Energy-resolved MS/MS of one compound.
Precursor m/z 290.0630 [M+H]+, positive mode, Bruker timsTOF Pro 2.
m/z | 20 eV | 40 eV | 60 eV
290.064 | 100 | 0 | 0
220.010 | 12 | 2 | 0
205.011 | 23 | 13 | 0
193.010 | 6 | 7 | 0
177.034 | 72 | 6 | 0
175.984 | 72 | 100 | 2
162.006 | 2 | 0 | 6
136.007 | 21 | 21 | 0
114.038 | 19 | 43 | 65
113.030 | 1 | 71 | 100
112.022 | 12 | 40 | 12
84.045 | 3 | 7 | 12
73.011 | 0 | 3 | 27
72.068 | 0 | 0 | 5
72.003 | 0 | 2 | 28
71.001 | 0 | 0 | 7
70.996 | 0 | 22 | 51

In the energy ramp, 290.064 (C10H16N3O3S2+) starts as the base peak and 113.030 (C5H7NS+) ends as it.
FRAGMENTS: 205.011 C6H9N2O2S2+; 177.034 C5H9N2O3S+; 175.984 C5H6NO2S2+; 114.038 C5H8NS+; 113.030 C5H7NS+; 112.022 C5H6NS+; 84.045 C4H6NO+
FORMULA: C10H15N3O3S2
SMILES: C1C(NC(C)=O)CN1S(=O)(=O)c1sc(C)nc1C
